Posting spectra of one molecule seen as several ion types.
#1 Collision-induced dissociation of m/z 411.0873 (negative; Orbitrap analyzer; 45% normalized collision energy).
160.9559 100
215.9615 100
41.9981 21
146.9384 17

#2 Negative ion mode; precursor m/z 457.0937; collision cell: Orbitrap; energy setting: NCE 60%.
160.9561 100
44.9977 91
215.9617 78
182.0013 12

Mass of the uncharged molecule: 412.0946 from 411.0873 as [M-H]-, 412.0955 from 457.0937 as [M+HCOO]-.
1. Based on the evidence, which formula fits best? C19H22Cl2N2O4
2. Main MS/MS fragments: from the [M-H]- precursor, 215.9615 C8H4Cl2NO2-, 160.9559 C6H3Cl2O-, 41.9981 CNO-
3. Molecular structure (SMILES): CCOc1c(Cl)cc(C(=O)NCC(c2ccco2)N2CCOCC2)cc1Cl
4. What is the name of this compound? 3,5-dichloro-4-ethoxy-N-[2-(furan-2-yl)-2-(morpholin-4-yl)ethyl]benzamide
